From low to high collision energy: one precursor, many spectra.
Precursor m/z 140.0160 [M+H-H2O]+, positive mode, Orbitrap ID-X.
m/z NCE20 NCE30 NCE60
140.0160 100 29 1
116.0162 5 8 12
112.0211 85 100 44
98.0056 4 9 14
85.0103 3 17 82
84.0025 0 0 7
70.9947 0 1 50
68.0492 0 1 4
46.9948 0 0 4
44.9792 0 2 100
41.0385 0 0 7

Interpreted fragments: 112.0211 C5H6NS+; 98.0056 C4H4NS+. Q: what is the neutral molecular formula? C6H7NO2S. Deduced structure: O=C(O)CCc1cscn1.
